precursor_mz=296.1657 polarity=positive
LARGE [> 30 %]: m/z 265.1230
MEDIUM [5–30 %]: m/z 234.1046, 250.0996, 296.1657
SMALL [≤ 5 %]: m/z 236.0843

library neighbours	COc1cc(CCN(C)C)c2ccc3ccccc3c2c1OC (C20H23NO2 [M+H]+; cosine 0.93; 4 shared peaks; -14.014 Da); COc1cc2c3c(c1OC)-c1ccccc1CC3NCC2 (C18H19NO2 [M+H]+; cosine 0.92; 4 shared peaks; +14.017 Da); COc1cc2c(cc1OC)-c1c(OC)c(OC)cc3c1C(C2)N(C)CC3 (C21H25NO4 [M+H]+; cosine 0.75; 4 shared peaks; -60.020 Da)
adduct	[M+H]+
candidate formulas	C13H27Cl2N3 (+0.7 ppm), C11H23ClFN5O (+3.1 ppm), C19H21NO2 (+4.0 ppm); 10 CHNOPSFCl formulas within 5 ppm
formula	C19H21NO2
precursor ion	C19H22NO2+
fragments	265.1230 C18H17O2+; 250.0996 C17H14O2+; 234.1046 C17H14O+
name	Nuciferine
smiles	COc1cc2c3c(c1OC)-c1ccccc1CC3N(C)CC2
instrument	Orbitrap ID-X
collision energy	20% (normalized)
